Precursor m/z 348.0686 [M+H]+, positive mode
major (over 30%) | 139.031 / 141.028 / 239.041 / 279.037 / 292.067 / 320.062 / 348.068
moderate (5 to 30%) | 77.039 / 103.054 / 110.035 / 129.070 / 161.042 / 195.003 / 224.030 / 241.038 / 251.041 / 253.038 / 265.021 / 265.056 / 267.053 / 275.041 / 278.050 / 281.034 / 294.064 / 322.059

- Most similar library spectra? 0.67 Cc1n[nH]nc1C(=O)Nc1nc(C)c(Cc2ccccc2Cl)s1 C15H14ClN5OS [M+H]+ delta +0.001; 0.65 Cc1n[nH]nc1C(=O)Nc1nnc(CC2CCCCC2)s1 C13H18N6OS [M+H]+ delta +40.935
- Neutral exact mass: 347.0608
- Formulas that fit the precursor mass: C15H14ClN5OS (+1.6 ppm), C13H7F6N5 (+2.2 ppm), C20H11ClFN3 (-3.5 ppm), C9H15F6NO4S (-3.7 ppm); 101 CHNOPSFCl formulas within 10 ppm
- Candidate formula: C15H14ClN5OS
- What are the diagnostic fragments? 77.039 = phenyl
- Which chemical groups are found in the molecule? amide, benzene ring, thiazole, aryl chloride
- SMILES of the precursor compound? Cc1cccc(Cc2cnc(NC(=O)c3n[nH]nc3C)s2)c1Cl
- MS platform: Bruker timsTOF Pro 2
- Collision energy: stepped 20/40/60 eV
- Collision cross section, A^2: 186.4
